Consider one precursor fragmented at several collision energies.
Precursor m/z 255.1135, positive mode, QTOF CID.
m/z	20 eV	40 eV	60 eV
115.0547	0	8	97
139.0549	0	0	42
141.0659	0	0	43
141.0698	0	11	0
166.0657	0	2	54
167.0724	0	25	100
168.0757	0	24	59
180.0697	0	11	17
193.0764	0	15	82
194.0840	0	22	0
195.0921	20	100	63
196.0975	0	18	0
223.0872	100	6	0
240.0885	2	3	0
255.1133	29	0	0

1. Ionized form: [M+H]+
2. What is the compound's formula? C15H14N2O2
3. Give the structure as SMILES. COC(=O)c1ccc(C=C(C)c2cnccn2)cc1
4. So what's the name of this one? methyl 4-[2-(pyrazin-2-yl)prop-1-en-1-yl]benzoate
